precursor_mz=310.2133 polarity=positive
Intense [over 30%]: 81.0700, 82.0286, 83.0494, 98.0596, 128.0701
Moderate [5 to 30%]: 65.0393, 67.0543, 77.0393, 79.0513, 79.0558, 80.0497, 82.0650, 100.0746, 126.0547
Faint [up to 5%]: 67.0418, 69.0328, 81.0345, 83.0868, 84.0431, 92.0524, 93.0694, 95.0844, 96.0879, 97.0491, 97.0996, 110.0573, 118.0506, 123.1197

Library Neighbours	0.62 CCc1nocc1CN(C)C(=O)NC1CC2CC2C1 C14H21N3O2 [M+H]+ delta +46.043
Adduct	[M+H]+
Candidate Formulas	C16H27N3O3 (+2.5 ppm), C11H28ClN7O (+5.3 ppm), C11H25F2N7O (-9.2 ppm); 14 CHNOPSFCl formulas within 10 ppm
Formula	C16H27N3O3
Precursor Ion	C16H28N3O3+
Fragments	128.0701 C6H10NO2+, 100.0746 C5H10NO+, 98.0596 C5H8NO+, 83.0494 C5H7O+, 82.0650 C5H8N+, 82.0286 C4H4NO+, 81.0700 C6H9+, 79.0558 C6H7+
Smiles	NC(=O)C1CCC(CNC(=O)NC2CC2C2CCCCC2)O1
Instrument	Bruker timsTOF Pro 2
Collision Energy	60 eV
Ccs	177.7
